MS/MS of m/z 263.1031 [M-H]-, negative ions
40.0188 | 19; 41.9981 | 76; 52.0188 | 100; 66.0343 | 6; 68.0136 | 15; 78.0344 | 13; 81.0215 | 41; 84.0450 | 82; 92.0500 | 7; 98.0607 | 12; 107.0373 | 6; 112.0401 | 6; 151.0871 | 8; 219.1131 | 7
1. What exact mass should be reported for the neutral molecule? 264.1110
2. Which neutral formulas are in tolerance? C8H17ClN6O2 (+0.9 ppm), C7H17N6O3P (+1.5 ppm), C13H16N2O4 (-2.4 ppm), C12H19F2O2P (+4.9 ppm); 9 CHNOPSFCl formulas within 5 ppm
3. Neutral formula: C13H16N2O4
4. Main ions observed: 84.0450 C4H6NO-; 52.0188 C3H2N-; 41.9981 CNO-
5. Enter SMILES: c1(C2CCCN(C(=O)C3CC3)C2)ocnc1C(=O)O
6. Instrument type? Orbitrap ID-X
7. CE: NCE 60%
